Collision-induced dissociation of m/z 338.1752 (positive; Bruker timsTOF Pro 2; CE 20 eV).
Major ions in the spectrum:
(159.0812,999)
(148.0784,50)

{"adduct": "[M+H]+", "candidate_formulas": "C21H23NO3 (+0.4 ppm), C15H29Cl2N3O (-2.5 ppm), C15H25F2NO5 (-6.4 ppm); 37 CHNOPSFCl formulas within 10 ppm", "formula": "C21H23NO3", "fragments": "159.0812 C11H11O+", "smiles": "COCc1cccc(CC(=O)NC(C)c2oc3ccccc3c2C)c1", "name": "2-[3-(methoxymethyl)phenyl]-N-[(1S)-1-(3-methyl-1-benzofuran-2-yl)ethyl]acetamide"}
